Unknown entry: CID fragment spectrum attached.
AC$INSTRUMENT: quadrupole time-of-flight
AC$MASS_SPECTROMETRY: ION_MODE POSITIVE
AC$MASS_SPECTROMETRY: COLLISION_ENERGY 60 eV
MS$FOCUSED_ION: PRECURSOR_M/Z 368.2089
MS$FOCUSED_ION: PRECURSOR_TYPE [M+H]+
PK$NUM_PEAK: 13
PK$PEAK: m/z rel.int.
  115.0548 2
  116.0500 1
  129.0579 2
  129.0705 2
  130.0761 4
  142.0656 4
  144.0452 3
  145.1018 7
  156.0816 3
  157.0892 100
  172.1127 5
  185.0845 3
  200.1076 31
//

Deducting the [M+H]+ adduct from the precursor gives 368.2089 - 1.0073 = 367.2016 Da.
There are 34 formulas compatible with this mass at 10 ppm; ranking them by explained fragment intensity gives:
C17H26FN5O3 -0.9 ppm, 97%
C20H25N5O2 +2.2 ppm, 97%
C18H30N3O3P -2.3 ppm, 97%
C17H29N5O2S -7.0 ppm, 97%
C20H30FNO2S +9.5 ppm, 97%
Result: C20H25N5O2 (+2.2 ppm, RDBE 11). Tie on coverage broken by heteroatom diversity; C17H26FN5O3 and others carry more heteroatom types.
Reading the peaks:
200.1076 C13H14NO+, loss of C7H12N4O
172.1127 C12H14N+, loss of C8H12N4O2
157.0892 C11H11N+, loss of C9H15N4O2
144.0452 C9H6NO+, loss of C11H20N4O
Confirmed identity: 6-tert-butyl-2-{2-[(1H-1,2,3-triazol-1-yl)methyl]morpholine-4-carbonyl}-1H-indole, C20H25N5O2, CC(C)(C)c1ccc2cc(C(=O)N3CCOC(Cn4ccnn4)C3)[nH]c2c1
